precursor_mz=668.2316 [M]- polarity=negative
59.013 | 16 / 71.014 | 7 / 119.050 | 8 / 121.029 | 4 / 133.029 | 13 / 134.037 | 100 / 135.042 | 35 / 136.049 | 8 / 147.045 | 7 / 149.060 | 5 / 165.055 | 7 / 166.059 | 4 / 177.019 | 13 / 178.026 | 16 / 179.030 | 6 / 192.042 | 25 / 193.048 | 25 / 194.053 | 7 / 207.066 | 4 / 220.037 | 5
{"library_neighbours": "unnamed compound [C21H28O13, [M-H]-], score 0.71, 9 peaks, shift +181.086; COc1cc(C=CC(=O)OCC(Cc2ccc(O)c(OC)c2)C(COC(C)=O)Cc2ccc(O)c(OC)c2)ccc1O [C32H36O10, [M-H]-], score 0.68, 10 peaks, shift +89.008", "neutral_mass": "668.2316", "formula": "C31H40O16", "fragments": "192.042 C10H8O4-; 178.026 C9H6O4-; 177.019 C9H5O4-; 165.055 C9H9O3-; 134.037 C8H6O2-; 133.029 C8H5O2-; 119.050 C8H7O-; 59.013 C2H3O2-", "diagnostic_ions": "59.013 = acetate or sugar cross-ring ion", "name": "Scropheanoside I", "smiles": "COc1ccc(C=CC(=O)OC2C(C)OC(OC3C=C(CO)C4C(OC5OC(CO)C(O)C(O)C5O)OC=CC34)C(O)C2O)cc1O", "instrument": "Orbitrap ID-X", "collision_energy": "NCE 60%"}
